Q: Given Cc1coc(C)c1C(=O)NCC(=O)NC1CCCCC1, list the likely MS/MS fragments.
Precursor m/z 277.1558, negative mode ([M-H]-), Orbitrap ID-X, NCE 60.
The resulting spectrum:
Peak: 41.9981, Intensity: 100
Peak: 95.0496, Intensity: 51
Peak: 122.0240, Intensity: 34
